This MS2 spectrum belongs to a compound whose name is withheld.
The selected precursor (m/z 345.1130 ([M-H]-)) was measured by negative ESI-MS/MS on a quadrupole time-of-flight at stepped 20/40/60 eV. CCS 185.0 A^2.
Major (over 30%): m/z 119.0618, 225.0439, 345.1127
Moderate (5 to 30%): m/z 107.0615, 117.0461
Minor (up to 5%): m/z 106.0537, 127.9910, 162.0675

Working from [M-H]-: M = 345.1130 + 1.0073 = 346.1203 Da.
Of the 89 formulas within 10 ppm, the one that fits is C17H19ClN4O2 (+1.8 ppm, RDBE 10).
Interpretation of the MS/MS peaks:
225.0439 C10H10ClN2O2-, loss of C7H8N2
127.9910 C5H3ClNO-, loss of C12H15N3O
119.0618 C7H7N2-, loss of C10H11ClN2O2
117.0461 C7H5N2-, loss of C10H13ClN2O2
107.0615 C6H7N2-, loss of C11H11ClN2O2
Substructures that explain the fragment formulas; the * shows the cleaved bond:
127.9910 *Oc1ncc(*)cc1Cl
119.0618 *CCCC(*)c1ncc[nH]1
107.0615 *CCC(*)c1ncc[nH]1
The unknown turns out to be 3-chloro-2-(cyclopropylmethoxy)-5-[2-(1H-imidazol-2-yl)pyrrolidine-1-carbonyl]pyridine; its formula is C17H19ClN4O2 and its SMILES is O=C(c1cnc(OCC2CC2)c(Cl)c1)N1CCCC1c1ncc[nH]1.
